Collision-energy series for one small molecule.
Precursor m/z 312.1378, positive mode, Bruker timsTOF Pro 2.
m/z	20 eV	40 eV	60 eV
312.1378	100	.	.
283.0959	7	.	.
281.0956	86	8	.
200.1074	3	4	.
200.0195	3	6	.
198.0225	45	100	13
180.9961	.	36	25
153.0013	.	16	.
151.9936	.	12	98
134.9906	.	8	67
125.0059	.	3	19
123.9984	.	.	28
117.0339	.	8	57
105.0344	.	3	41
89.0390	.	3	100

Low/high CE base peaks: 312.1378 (C14H22N3O3S+) / 89.0390 (C7H5+).
{"adduct": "[M+H]+", "formula": "C14H21N3O3S", "smiles": "CNC1CCCN(C(=O)c2ccc(C)c(S(N)(=O)=O)c2)C1"}
